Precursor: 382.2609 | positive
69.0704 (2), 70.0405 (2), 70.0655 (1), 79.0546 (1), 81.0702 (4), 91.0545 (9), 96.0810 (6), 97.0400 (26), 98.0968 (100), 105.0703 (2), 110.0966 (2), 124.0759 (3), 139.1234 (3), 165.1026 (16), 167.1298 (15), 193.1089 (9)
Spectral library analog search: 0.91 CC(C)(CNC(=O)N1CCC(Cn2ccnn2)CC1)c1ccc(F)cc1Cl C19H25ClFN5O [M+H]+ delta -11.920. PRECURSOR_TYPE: [M+H]+. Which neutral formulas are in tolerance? C22H31N5O (+2.0 ppm), C20H36N3O2P (-2.3 ppm), C21H35NO5 (+5.5 ppm), C19H41ClNO2P (-7.1 ppm); 24 CHNOPSFCl formulas within 10 ppm. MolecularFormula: C22H31N5O. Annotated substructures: urea; benzene ring; piperidine. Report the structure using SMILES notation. O=C(NCC1(Cc2ccccc2)CCCC1)N1CCC(Cn2ccnn2)CC1. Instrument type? Bruker timsTOF Pro 2. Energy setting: 40 eV. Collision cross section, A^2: 187.9.
